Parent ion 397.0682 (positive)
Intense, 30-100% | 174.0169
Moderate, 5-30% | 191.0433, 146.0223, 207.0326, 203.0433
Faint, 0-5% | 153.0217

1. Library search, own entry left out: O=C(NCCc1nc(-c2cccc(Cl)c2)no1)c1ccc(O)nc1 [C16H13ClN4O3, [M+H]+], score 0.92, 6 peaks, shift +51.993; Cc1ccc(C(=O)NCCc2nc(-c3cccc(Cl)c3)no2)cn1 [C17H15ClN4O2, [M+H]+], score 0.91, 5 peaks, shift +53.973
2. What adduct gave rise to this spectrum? [M+H]+
3. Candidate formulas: C10H19Cl2FN4O7 (-1.4 ppm), C17H12ClF3N4O2 (+2.1 ppm), C14H18F2N2O5S2 (-4.0 ppm), C19H11F2N4O2P (+5.4 ppm), C23H10ClFN4 (+7.9 ppm); 230 CHNOPSFCl formulas within 10 ppm
4. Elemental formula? C17H12ClF3N4O2
5. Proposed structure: O=C(NCCc1nc(-c2ccc(Cl)cc2)no1)c1cncc(C(F)(F)F)c1
6. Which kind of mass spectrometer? Bruker timsTOF Pro 2
7. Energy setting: 40 eV
8. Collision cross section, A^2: 191.4
